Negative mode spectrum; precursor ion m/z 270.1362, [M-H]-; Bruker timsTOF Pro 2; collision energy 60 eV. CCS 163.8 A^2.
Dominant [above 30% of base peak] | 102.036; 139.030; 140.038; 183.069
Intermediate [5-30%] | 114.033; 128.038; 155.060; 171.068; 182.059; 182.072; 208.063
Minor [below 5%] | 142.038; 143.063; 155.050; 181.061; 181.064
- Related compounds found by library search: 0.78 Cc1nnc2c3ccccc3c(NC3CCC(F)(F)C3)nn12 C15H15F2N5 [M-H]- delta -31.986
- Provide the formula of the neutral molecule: C14H17N5O
- Groups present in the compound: alcohol, benzene ring
- Which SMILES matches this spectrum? Cc1nnc2c3ccccc3c(NC(C)CCO)nn12
